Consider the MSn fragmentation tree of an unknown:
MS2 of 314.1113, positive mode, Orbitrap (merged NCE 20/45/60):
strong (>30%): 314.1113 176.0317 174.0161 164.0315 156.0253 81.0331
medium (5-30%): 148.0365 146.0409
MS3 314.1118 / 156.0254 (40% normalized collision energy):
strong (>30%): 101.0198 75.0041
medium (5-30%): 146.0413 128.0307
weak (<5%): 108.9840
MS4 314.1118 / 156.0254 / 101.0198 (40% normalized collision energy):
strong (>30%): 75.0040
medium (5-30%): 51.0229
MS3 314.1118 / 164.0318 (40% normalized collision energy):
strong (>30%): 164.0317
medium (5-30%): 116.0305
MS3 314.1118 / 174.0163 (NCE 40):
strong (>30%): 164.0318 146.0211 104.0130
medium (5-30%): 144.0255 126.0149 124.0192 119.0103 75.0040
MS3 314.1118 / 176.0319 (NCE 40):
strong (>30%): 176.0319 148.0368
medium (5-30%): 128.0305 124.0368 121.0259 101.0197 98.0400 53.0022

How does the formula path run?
C14H15F3N3O2+, minus C7H11FN2O gives C7H4F2NO+, minus C2HNO gives C5H3F2+
C14H15F3N3O2+, minus C7H12N2O gives C7H3F3NO+
C14H15F3N3O2+, minus C7H10N2O gives C7H5F3NO+
Question: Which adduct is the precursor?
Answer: [M+H]+
Question: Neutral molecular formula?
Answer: C14H14F3N3O2
Question: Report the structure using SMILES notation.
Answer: n1cc(C(=O)N2CCC3(CNC(=O)C3)C2)cc(C(F)(F)F)c1
